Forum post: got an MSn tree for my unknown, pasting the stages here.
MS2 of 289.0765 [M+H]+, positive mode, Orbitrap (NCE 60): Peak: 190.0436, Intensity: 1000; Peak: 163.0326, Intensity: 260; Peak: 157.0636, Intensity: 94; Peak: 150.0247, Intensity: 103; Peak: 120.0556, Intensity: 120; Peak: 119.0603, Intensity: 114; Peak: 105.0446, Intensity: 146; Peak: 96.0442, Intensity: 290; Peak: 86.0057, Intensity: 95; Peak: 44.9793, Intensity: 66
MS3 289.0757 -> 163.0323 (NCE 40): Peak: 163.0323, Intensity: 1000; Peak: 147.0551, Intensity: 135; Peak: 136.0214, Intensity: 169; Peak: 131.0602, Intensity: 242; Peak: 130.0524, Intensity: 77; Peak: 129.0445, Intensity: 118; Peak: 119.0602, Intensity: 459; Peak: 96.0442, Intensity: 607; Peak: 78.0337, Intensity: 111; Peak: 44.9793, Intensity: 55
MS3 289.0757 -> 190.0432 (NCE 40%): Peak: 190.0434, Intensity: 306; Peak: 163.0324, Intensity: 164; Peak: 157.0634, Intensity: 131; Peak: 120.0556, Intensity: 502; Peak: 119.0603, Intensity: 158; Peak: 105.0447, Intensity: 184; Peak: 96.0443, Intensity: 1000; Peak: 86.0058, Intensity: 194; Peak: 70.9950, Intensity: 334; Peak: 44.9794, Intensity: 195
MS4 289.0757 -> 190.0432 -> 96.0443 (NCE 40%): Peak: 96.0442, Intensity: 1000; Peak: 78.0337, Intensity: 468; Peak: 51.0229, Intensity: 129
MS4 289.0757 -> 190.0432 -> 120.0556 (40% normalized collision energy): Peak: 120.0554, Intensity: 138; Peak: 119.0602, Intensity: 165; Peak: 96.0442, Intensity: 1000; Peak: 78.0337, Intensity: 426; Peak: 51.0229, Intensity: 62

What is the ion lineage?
C13H13N4O2S+ -(C4H5NO2)-> C9H8N3S+
1. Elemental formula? C13H12N4O2S
2. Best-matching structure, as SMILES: O=C1CCC(=O)N1Cc1csc(Nc2ccccn2)n1
